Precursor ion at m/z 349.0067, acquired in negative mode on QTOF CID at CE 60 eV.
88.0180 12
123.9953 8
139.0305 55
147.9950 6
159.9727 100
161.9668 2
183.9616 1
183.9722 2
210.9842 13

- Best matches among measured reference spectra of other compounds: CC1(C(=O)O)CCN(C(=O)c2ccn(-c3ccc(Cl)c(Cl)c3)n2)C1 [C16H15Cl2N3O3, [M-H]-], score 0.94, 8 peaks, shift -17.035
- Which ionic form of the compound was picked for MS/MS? [M-H]-
- Which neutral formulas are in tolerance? C15H9Cl2FN4O (+0.7 ppm), C13H14Cl2FN2O2P (-4.1 ppm), C12H7ClN6O5 (-7.6 ppm), C17H12Cl2O4 (+7.7 ppm); 143 CHNOPSFCl formulas within 10 ppm
- Anyone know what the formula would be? C15H9Cl2FN4O
- What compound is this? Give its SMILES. O=C(Nc1ccc(F)nc1)c1ccn(-c2ccc(Cl)c(Cl)c2)n1
- What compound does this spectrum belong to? 1-(3,4-dichlorophenyl)-N-(6-fluoropyridin-3-yl)-1H-pyrazole-3-carboxamide
